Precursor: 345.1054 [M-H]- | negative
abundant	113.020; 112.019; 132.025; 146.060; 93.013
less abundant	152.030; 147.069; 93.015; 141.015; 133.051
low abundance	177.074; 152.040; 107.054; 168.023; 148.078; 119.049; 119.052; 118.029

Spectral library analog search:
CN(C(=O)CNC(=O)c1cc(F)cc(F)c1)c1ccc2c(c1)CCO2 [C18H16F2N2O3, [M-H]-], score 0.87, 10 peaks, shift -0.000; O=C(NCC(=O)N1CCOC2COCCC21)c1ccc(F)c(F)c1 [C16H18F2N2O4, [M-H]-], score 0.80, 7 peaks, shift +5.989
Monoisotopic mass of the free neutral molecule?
346.1129
Which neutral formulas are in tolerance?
C11H24FN2O5PS (-0.2 ppm), C18H16F2N2O3 (-0.6 ppm), C12H19ClN6O4 (-8.5 ppm); 91 CHNOPSFCl formulas within 10 ppm
What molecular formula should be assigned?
C18H16F2N2O3
Parent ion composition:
C18H15F2N2O3-
Major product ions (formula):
146.060 C9H8NO-; 132.025 C8H3FN-; 113.020 C6H3F2-; 112.019 C8H2N-; 93.013 C6H2F-
Substructure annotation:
amide; benzene ring; aryl fluoride
Identified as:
2-[(3,4-difluorophenyl)formamido]-N-(2,3-dihydro-1-benzofuran-5-yl)-N-methylacetamide
SMILES:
C(=O)(NCC(=O)N(C)c1ccc2c(c1)CCO2)c1ccc(F)c(F)c1
Instrument:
Bruker timsTOF Pro 2
Energy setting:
60 eV
CCS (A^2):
174.6
